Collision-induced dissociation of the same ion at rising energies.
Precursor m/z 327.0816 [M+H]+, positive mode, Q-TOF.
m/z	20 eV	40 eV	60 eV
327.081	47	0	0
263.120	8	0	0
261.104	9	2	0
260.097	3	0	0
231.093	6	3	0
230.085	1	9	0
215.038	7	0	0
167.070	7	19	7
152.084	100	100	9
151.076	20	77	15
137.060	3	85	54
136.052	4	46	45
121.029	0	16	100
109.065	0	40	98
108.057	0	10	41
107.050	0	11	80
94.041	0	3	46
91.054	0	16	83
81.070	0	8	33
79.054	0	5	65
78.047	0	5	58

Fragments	136.052 C8H8O2+, 109.065 C7H9O+, 108.057 C7H8O+, 107.050 C7H7O+, 91.054 C7H7+
Formula	C14H15FN2O4S
Smiles	COc1cc(C)c(S(=O)(=O)Nc2ccc(F)cn2)cc1OC
